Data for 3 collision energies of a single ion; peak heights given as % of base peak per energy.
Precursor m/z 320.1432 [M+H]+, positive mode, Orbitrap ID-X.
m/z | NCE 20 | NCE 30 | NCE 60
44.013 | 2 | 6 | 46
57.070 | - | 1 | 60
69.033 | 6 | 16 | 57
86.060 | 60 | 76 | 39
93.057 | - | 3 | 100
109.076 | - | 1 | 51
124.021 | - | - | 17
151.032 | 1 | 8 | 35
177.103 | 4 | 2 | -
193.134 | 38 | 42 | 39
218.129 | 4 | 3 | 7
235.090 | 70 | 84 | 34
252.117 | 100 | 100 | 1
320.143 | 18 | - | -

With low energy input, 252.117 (C12H18N3OS+) is the prominent product ion; with high energy input, 93.057 (C6H7N+) is.
Assign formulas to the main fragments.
252.117 C12H18N3OS+, 235.090 C12H15N2OS+, 193.134 C11H17N2O+, 151.032 C7H7N2S+, 109.076 C6H9N2+, 93.057 C6H7N+, 86.060 C4H8NO+, 69.033 C4H5O+
Neutral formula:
C16H21N3O2S
What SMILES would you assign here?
CC(C)CC(=O)Nc1ccc(NC(=S)NC(=O)C2CC2)cc1
